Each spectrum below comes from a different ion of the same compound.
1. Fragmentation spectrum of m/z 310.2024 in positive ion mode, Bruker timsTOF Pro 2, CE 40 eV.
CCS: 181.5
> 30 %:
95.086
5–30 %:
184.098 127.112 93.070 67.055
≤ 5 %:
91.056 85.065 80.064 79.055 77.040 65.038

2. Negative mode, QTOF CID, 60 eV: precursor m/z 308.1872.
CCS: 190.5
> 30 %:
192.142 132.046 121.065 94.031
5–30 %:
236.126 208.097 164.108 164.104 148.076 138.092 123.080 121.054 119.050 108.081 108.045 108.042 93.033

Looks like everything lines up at 309.1951 from 310.2024 as [M+H]+; 309.1945 from 308.1872 as [M-H]- neutral.
Give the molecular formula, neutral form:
C17H27NO4
Identify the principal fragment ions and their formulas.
from the [M+H]+ precursor, 184.098 C9H14NO3+, 127.112 C8H15O+, 95.086 C7H11+, 93.070 C7H9+, 67.055 C5H7+
Structure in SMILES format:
COC1(C)CC(NC(=O)C23CCC(C(=O)O)(CC2)C3)C1(C)C
